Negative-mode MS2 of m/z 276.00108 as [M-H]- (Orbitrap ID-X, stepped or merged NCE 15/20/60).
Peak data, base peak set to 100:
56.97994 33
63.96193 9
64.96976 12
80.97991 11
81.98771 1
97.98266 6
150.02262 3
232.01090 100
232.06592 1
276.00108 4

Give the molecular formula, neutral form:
C9H11NO5S2
Which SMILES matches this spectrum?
O=C(O)c1ccc(S(=O)(=O)N2CCOCC2)s1
